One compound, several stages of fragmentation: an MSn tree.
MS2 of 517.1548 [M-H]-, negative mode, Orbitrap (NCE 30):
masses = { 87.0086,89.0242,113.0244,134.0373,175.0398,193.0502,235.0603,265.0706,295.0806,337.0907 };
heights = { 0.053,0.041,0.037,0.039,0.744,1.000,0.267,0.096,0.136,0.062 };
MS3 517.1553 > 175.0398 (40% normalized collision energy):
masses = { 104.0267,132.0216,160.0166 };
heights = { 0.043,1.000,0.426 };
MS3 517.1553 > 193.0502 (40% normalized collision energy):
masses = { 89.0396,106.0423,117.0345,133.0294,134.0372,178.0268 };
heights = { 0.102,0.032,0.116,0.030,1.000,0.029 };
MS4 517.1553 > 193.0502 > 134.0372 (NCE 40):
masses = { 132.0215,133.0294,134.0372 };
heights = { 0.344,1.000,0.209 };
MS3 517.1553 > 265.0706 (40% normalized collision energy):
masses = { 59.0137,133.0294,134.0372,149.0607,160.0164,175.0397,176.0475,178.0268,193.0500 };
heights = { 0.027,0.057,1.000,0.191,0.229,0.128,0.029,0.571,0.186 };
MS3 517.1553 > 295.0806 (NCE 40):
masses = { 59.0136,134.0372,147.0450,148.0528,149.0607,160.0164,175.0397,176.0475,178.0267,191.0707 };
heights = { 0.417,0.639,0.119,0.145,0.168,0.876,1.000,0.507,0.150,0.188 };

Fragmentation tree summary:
C22H29O14- -(C12H22O11)-> C10H7O3-
C22H29O14- -(C12H20O10)-> C10H9O4- -(C2H3O2)-> C8H6O2-
C22H29O14- -(C9H16O8)-> C13H13O6-
C22H29O14- -(C8H14O7)-> C14H15O7-
Formula: C22H30O14
Class: Hydroxycinnamic acids and derivatives
Smiles: COc1cc(C=CC(=O)OCC2OC(OC3(CO)OC(CO)C(O)C3O)C(O)C(O)C2O)ccc1O
Name: Arillatose B
